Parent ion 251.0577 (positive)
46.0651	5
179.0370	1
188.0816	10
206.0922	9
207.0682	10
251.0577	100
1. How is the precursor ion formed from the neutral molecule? [M+H]+
2. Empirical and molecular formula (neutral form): C12H11ClN2O2
3. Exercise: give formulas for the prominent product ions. 207.0682 C11H12ClN2+
4. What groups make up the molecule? carboxylic acid; benzene ring; pyrazole; aryl chloride
5. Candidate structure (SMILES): CCc1c(C(=O)O)cnn1-c1ccccc1Cl
6. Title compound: 1-(2-chlorophenyl)-5-ethyl-1H-pyrazole-4-carboxylic acid
7. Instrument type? Orbitrap ID-X
8. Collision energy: NCE 20%
